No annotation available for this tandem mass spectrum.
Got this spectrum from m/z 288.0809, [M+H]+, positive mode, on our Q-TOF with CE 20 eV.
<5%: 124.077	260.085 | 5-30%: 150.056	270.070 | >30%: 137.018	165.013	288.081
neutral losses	H2O (water) to 270.070
formula	C14H13N3O2S
smiles	COc1cccc(NC(=O)Cc2cn3ccsc3n2)c1
